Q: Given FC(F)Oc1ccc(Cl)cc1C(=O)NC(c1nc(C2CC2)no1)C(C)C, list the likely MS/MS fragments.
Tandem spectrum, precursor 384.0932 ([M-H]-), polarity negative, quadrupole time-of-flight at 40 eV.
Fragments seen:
big peaks [> 30 %]: 126.996, 151.991, 224.049, 249.044 | mid-size peaks [5–30 %]: 135.996, 139.052, 170.002, 206.038, 267.055, 334.096 | small peaks [≤ 5 %]: 114.056
